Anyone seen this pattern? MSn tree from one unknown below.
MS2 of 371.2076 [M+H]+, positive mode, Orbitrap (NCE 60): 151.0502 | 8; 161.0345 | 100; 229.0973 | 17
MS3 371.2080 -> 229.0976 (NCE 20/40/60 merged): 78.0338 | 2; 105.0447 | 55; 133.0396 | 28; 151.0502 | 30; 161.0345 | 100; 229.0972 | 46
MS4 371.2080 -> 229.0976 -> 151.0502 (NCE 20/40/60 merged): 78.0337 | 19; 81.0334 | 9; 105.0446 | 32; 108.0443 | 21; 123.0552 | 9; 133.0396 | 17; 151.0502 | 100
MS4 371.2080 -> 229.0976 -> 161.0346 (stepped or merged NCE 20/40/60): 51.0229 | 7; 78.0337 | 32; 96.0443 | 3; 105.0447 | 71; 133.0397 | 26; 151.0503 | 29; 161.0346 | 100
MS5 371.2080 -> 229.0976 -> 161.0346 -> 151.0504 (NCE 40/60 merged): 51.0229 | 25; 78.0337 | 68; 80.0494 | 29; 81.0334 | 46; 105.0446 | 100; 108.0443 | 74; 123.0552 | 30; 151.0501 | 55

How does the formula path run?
C20H27N4O3+ -(C7H14N2O)-> C13H13N2O2+ -(C6H6)-> C7H7N2O2+
C20H27N4O3+ -(C7H14N2O)-> C13H13N2O2+ -(C5H8)-> C8H5N2O2+
Q: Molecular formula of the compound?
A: C20H26N4O3
Q: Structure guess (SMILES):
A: CNC(=O)C1CCCCN1C(=O)c1ccc2c(c1)[nH]c(=O)n2C1CCCC1
